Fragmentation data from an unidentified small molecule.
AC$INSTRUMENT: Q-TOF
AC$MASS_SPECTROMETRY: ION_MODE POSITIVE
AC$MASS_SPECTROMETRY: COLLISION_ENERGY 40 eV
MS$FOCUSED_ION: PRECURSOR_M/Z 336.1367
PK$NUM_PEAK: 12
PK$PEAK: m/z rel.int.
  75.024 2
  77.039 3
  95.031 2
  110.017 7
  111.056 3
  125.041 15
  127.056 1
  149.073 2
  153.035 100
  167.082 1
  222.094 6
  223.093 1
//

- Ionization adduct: [M+H]+
- Assign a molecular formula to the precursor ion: C16H19FN3O4+
- Major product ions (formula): 222.094 C12H13FNO2+; 153.035 C8H6FO2+; 125.041 C7H6FO+; 77.039 C6H5+
- Formula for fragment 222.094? C12H13FNO2+
- Can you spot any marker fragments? 77.039 = phenyl
- Give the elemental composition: C16H18FN3O4
- Calculate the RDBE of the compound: 9
- Deduced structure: c1(C(=O)NC2COCC2Oc2cnn(C)c2)cccc(OC)c1F
- Which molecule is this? 2-fluoro-3-methoxy-N-[(3S,4S)-4-[(1-methyl-1H-pyrazol-4-yl)oxy]oxolan-3-yl]benzamide
